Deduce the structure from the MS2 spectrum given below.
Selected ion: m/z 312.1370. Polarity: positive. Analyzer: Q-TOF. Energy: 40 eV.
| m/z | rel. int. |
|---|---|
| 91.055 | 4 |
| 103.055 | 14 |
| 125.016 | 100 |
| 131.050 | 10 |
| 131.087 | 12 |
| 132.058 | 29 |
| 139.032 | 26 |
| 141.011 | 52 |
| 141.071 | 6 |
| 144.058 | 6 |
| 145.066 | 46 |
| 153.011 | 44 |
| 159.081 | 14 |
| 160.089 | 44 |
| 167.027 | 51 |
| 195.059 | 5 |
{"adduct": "[M+H]+", "formula": "C16H22ClNO3", "smiles": "OCC1CC(O)CN1Cc1cc(Cl)ccc1OCC1CC1", "name": "(3R,5S)-1-{[5-chloro-2-(cyclopropylmethoxy)phenyl]methyl}-5-(hydroxymethyl)pyrrolidin-3-ol"}
